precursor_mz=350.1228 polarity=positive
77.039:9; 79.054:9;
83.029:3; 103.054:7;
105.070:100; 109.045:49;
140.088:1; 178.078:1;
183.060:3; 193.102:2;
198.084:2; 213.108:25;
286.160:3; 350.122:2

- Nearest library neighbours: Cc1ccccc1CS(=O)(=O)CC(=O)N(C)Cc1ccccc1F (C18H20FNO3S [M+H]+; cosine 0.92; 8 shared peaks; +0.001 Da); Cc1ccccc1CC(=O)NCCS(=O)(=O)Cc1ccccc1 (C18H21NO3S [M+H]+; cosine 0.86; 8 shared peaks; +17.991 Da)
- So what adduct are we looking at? [M+H]+
- What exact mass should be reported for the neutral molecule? 349.1148
- What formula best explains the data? C18H20FNO3S
- Peak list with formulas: 109.045 C7H6F+; 105.070 C8H9+; 77.039 C6H5+
- Best-matching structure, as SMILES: Cc1cccc(CS(=O)(=O)CC(=O)N(C)Cc2ccccc2F)c1
- Name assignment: N-[(2-fluorophenyl)methyl]-N-methyl-2-[(3-methylphenyl)methanesulfonyl]acetamide
- Which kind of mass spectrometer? Bruker timsTOF Pro 2
- CE: stepped 20/40/60 eV
- CCS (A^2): 173.9
